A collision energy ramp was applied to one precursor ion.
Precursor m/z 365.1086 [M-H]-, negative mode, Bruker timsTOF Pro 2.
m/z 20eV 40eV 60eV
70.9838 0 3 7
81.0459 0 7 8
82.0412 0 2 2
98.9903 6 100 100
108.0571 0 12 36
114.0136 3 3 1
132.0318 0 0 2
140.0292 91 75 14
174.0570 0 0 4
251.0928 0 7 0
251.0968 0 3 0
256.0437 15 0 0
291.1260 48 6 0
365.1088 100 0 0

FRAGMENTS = 256.0437 C14H10NO2S-; 140.0292 C5H6N3S-; 108.0571 C5H6N3-
FORMULA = C19H18N4O2S
NAME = 2-[(4-cyclopropyl-4H-1,2,4-triazol-3-yl)sulfanyl]-N-(4-phenoxyphenyl)acetamide
SMILES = n1cn(C2CC2)c(SCC(=O)Nc2ccc(Oc3ccccc3)cc2)n1
